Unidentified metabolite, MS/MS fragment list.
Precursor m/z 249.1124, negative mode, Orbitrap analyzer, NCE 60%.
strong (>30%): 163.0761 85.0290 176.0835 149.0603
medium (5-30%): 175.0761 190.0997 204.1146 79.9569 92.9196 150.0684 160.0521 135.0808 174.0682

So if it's [M-H]-, the molecule itself is 249.1124 + 1.0073 = 250.1197 Da.
Of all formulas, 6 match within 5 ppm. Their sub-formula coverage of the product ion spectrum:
C9H19ClN4O2 +0.1 ppm, 78%
C8H19N4O3P +0.8 ppm, 91%
C12H20F2OS -2.5 ppm, 3%
C7H15FN6O3 +2.8 ppm, 86%
C14H18O4 -3.3 ppm, 91%
Tied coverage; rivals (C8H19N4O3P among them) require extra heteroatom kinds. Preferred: C14H18O4, -3.3 ppm, RDBE 6.
So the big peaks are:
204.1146 C13H16O2-, loss of CHO2
190.0997 C12H14O2-, loss of C2H3O2
176.0835 C11H12O2-, loss of C3H5O2
175.0761 C11H11O2-, loss of C3H6O2
163.0761 C10H11O2-, loss of C4H6O2
160.0521 C10H8O2-, loss of C4H9O2
150.0684 C9H10O2-, loss of C5H7O2
149.0603 C9H9O2-, loss of C5H8O2
85.0290 C4H5O2-, loss of C10H12O2
Observed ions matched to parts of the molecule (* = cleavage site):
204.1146 *C1(C)CCc2c(C)c(O)c(C)c(C)c2O1
176.0835 *CCc1c(C)c(O)c(C)c(C)c1O*
175.0761 *CCc1c(C)c(O)c(C)c(C)c1O*
163.0761 *Cc1c(C)c(O)c(C)c(C)c1O*
Record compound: Trolox [C14H18O4] Cc1c(C)c2c(c(C)c1O)CCC(C)(C(=O)O)O2
